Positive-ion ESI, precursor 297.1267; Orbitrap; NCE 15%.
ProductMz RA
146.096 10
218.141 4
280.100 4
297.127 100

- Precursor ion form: [M+H]+
- How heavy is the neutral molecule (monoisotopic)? 296.1195
- Candidate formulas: C14H20N2O3S (-0.1 ppm), C12H22F2N2S2 (+0.6 ppm), C9H21ClN6OS (+2.8 ppm); 15 CHNOPSFCl formulas within 5 ppm
- What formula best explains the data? C14H20N2O3S
- Canonical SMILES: CC(C(=O)N1CC(N)C(c2ccccc2)C1)S(C)(=O)=O
